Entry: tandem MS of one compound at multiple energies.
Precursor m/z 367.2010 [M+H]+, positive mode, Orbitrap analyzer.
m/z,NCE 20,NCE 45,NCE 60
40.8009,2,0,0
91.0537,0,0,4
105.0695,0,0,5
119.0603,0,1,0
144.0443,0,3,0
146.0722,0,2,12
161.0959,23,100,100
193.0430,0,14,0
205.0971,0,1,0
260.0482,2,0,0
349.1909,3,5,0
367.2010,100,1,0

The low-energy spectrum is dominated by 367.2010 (C22H27N2O3+), the high-energy spectrum by 161.0959 (C11H13O+).
1. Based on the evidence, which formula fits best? C22H26N2O3
2. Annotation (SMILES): COc1ccc(NC(=O)c2ccc(C(C)(C)C)cc2)cc1N1CCCC1=O
